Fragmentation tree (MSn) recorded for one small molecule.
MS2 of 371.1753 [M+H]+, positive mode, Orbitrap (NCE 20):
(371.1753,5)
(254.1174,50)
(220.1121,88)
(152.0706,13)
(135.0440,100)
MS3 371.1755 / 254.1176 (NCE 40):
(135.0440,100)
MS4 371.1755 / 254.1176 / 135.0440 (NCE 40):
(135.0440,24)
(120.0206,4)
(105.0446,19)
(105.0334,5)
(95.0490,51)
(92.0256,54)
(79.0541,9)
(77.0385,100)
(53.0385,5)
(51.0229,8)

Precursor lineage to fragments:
C24H23N2O2+, minus C8H7N gives C16H16NO2+, minus C8H9N gives C8H7O2+
Q: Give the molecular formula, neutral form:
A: C24H22N2O2
Q: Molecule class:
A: Indoles and derivatives
Q: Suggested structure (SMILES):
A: COc1ccccc1C(=O)NCC(c1ccccc1)c1c[nH]c2ccccc12
